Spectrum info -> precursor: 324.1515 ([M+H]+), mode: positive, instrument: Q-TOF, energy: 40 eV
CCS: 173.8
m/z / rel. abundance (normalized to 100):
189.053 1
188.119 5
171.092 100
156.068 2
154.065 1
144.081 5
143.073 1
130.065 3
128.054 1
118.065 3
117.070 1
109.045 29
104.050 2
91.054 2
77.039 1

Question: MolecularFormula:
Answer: C19H18FN3O
Question: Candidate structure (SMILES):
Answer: O=C(Cc1ccccc1F)NCCc1ccn(-c2ccccc2)n1
